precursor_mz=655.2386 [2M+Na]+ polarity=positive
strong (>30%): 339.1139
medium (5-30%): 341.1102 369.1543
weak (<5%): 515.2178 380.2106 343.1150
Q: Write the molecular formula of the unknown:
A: C17H20N2O2S
Q: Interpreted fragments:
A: 339.1139 C17H20N2NaO2S+
Q: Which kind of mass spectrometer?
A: Bruker timsTOF Pro 2
Q: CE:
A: 40 eV
Q: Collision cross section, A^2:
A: 257.4
